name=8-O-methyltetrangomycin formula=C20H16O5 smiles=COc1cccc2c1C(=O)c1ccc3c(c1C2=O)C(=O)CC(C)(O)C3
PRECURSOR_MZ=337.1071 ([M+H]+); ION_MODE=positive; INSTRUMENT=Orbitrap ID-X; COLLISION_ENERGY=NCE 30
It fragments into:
319.0965/100 = C20H15O4+
291.1018/31 = C19H15O3+
295.0968/27 = C18H15O4+
337.1071/6 = C20H17O5+
273.0913/6 = C19H13O2+
277.0861/5 = C18H13O3+
301.0860/4 = C20H13O3+
263.1064/4 = C18H15O2+
276.0780/4 = C18H12O3+
290.0941/3 = C19H14O3+
253.0857/3 = C16H13O3+
264.0417/3 = C16H8O4+
245.0961/2 = C18H13O+
249.0909/2 = C17H13O2+
